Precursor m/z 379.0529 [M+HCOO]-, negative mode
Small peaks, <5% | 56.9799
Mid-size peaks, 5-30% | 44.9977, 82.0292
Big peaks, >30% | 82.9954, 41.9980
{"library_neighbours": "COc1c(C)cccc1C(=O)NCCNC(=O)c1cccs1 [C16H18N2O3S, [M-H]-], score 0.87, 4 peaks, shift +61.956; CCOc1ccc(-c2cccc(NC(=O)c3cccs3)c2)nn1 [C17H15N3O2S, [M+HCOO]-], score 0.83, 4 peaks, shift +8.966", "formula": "C16H15ClN2O2S", "fragments": "82.9954 C4H3S-, 82.0292 C4H4NO-, 41.9980 CNO-", "diagnostic_ions": "41.9980 = cyanate", "groups": "amide; lactam; benzene ring; thiophene; aryl chloride", "smiles": "O=C(NCC1CC(=O)N(c2ccc(Cl)cc2)C1)c1cccs1", "instrument": "Orbitrap ID-X", "collision_energy": "60% (normalized)"}
